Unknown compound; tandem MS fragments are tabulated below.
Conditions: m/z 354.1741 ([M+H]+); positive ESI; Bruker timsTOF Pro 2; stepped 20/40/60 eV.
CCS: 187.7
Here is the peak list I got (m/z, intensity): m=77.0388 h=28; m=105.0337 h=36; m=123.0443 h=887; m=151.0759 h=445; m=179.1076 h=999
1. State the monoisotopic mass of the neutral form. 353.1661
2. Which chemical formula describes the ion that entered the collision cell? C18H28NO4S+
3. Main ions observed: 179.1076 C11H15O2+, 151.0759 C9H11O2+, 105.0337 C7H5O+
4. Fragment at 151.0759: C9H11O2+
5. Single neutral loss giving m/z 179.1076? C7H13NO2S
6. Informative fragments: 77.0388 = phenyl
7. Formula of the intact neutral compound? C18H27NO4S
8. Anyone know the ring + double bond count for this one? 6
9. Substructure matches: tertiary amine; benzene ring
10. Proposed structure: C1CC2CN(Cc3ccc(OCC)c(OCC)c3)CCC1S2(=O)=O
11. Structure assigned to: 3-[(3,4-diethoxyphenyl)methyl]-9lambda6-thia-3-azabicyclo[4.2.1]nonane-9,9-dione
